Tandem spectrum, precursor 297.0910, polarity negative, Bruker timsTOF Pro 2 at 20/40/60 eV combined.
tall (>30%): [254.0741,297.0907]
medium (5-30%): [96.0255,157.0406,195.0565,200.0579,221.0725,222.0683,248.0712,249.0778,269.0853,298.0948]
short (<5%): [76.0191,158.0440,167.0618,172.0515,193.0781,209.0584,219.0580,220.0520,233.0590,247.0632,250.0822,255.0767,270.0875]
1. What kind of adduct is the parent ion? [M-H]-
2. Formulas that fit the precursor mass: C14H11FN6O (+1.5 ppm), C10H19FN2O5S (-5.3 ppm), C9H11F5N6 (+5.8 ppm), C9H20ClN4O3P (+7.1 ppm), C16H20ClFS (+8.2 ppm); 44 CHNOPSFCl formulas within 10 ppm
3. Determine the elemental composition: C14H11FN6O
4. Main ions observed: 200.0579 C9H6N5O-; 195.0565 C12H7N2O-; 96.0255 C5H3FN-
5. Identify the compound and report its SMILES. O=C(Nc1ccc(Cc2nnn[nH]2)cc1)c1ccncc1F
